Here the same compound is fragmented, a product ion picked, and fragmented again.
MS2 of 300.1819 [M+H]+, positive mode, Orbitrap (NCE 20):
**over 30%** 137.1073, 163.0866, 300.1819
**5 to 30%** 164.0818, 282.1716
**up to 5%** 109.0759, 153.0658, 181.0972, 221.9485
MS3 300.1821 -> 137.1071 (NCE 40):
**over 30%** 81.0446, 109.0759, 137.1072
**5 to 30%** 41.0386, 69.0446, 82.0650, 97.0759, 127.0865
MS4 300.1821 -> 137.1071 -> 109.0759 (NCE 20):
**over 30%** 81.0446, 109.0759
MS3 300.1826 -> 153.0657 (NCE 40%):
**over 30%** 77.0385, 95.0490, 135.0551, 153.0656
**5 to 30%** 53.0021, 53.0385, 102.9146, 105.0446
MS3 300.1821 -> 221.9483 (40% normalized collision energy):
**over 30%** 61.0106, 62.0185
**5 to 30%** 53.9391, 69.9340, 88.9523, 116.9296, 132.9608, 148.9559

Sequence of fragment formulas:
C16H22N5O+ -(C8H9N3O)-> C8H13N2+ -(C2H4)-> C6H9N2+
1. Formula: C16H21N5O
2. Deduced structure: CCCc1nccnc1NC(=O)c1cc(C2CC2)nn1CC
